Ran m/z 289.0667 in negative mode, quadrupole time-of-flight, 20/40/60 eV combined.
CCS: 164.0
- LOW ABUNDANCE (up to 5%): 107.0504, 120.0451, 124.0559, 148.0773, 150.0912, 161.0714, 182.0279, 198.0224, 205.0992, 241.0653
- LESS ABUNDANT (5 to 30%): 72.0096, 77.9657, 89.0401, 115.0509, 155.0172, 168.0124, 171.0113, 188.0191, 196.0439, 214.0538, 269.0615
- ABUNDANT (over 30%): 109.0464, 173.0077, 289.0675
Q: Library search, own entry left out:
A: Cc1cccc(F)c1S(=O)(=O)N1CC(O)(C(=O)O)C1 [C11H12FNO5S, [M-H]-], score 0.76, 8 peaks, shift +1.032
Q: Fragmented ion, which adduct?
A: [M-H]-
Q: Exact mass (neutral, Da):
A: 290.0737
Q: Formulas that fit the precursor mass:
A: C11H15FN2O4S (+1.1 ppm), C11H13ClF2N4O (-2.1 ppm), C16H12F2O3 (-5.1 ppm), C15H7FN6 (+8.1 ppm), C13H13F3O4 (-9.0 ppm); 58 CHNOPSFCl formulas within 10 ppm
Q: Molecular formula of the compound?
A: C11H15FN2O4S
Q: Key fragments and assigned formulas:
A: 188.0191 C7H7FNO2S-; 173.0077 C7H6FO2S-; 109.0464 C7H6F-
Q: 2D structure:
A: Cc1ccc(S(=O)(=O)NCC(=O)NCCO)c(F)c1
